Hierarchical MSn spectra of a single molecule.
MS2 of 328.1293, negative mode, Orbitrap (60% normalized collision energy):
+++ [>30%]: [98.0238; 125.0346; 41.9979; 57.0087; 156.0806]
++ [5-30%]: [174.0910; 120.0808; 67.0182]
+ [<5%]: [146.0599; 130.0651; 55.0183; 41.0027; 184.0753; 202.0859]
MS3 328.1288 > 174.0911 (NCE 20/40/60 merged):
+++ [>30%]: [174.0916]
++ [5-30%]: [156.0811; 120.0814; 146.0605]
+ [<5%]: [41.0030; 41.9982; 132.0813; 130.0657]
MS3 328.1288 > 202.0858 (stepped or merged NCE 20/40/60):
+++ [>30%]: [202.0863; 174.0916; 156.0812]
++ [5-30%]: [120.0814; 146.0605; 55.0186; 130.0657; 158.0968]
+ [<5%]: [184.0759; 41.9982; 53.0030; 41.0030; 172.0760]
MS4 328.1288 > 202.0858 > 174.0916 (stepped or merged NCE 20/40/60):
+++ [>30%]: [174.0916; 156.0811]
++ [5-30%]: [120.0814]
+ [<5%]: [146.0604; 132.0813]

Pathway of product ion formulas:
C17H18N3O4- -(C6H6N2O3)-> C11H12NO-
C17H18N3O4- -(C5H6N2O2)-> C12H12NO2- -(CO)-> C11H12NO-
Question: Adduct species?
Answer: [M-H]-
Question: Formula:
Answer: C17H19N3O4
Question: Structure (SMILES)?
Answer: c1(C)ccc(NC(=O)CCC(=O)NNC(=O)c2ccco2)c(C)c1
